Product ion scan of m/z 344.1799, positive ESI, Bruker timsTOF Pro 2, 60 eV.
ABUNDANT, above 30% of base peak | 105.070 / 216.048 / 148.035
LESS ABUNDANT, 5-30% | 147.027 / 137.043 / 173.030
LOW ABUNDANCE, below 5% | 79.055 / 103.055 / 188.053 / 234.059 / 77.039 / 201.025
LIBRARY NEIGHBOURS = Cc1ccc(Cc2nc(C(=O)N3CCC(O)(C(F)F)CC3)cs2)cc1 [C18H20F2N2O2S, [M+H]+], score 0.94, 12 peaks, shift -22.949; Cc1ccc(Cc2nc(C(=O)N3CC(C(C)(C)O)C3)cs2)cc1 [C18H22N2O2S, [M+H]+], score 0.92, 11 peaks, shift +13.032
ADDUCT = [M+H]+
NEUTRAL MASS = 343.1718
FORMULA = C19H25N3OS
PRECURSOR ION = C19H26N3OS+
FRAGMENTS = 216.048 C12H10NOS+, 173.030 C10H7NS+, 105.070 C8H9+
DIAGNOSTIC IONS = 77.039 = phenyl
SMILES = Cc1ccc(Cc2nc(C(=O)N3CCCC(N(C)C)C3)cs2)cc1
